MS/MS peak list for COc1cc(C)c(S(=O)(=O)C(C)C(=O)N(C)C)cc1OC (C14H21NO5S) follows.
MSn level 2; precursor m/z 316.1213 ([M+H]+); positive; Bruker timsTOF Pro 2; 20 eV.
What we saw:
MZ: 72.081,100.077,137.061,152.084,164.039,179.108,252.160,316.123
Abundance: 5.3,16.9,3.9,100.0,5.0,26.3,3.3,3.5
assignment: C4H10N+,C5H10NO+,C8H9O2+,C9H12O2+,C5H10NO3S+,-,-,C14H22NO5S+
CCS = 170.3
